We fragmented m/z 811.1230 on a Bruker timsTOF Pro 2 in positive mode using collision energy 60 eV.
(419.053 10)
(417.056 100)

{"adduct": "[2M+Na]+", "neutral_mass": "394.0657", "formula": "C17H18N2O5S2"}
